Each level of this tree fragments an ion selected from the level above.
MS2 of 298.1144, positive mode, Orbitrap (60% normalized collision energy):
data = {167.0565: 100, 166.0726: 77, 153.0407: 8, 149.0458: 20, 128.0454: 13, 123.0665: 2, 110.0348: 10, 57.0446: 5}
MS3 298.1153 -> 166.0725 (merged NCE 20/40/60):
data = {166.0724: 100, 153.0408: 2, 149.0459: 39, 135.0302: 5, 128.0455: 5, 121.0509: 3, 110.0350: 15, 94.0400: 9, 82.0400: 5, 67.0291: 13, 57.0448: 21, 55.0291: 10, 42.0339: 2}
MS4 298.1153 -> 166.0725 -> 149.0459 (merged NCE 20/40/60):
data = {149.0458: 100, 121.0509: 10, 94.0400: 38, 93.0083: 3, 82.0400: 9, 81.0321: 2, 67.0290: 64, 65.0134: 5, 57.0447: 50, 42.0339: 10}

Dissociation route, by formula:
C11H16N5O5+ -(C5H8O4)-> C6H8N5O+ -(H3N)-> C6H5N4O+
ADDUCT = [M+H]+
FORMULA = C11H15N5O5
SMILES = CNc1nc(=O)c2ncn(C3OC(CO)C(O)C3O)c2[nH]1
NAME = N2-methyl-guanosine
REPORTED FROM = Lactobacillus acidophilus
